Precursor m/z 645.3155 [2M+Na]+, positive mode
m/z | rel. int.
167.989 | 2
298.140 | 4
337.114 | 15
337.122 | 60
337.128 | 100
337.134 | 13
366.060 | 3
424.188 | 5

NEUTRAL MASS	311.1634
FORMULA	C18H21N3O2
PRECURSOR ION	C36H42N6NaO4+
INSTRUMENT	Bruker timsTOF Pro 2
COLLISION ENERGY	20 eV
CCS	244.9
